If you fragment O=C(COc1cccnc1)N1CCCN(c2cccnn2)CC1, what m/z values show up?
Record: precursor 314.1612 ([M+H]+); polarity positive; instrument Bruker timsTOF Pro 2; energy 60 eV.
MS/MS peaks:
+++ (>30%): 96.0563 108.0567 120.0563 122.0719 134.0721 136.0874 148.0874
++ (5-30%): 78.0345
CCS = 163.0
